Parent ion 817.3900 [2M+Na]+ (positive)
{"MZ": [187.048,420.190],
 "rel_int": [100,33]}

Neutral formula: C22H27N3O4. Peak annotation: 420.190 C22H27N3NaO4+, 187.048 C8H8N2NaO2+. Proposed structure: c1(NC(=O)N(Cc2ccc3c(c2)OCO3)C2CCCCC2)c(C)ccn(C)c1=O. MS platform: Bruker timsTOF Pro 2. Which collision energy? 60 eV. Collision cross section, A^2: 282.7.
